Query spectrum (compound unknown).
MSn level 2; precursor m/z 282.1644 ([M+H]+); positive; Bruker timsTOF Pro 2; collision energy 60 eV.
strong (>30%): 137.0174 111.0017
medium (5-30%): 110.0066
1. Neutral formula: C14H23N3OS
2. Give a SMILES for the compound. CC(C)(C)CN(CCCO)Cc1cn2ccsc2n1
